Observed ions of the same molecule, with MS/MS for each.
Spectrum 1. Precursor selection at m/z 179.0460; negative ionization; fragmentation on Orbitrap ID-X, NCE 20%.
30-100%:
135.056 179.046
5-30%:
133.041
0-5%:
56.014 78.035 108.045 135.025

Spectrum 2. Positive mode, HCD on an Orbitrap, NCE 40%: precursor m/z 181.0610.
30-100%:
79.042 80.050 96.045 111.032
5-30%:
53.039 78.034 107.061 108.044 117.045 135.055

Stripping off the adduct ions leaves 180.0533 from 179.0460 as [M-H]-; 180.0537 from 181.0610 as [M+H]+.
Question: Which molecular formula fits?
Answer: C8H8N2O3
Question: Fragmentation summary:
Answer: from the [M-H]- precursor, 135.056 C7H7N2O-; 133.041 C7H5N2O-; 108.045 C6H6NO-
Question: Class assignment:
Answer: Organic acids and derivatives > Carboxylic acids and derivatives > Amino acids, peptides, and analogues
Question: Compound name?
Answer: Nicotinuric acid
Question: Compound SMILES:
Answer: O=C(O)CNC(=O)c1cccnc1
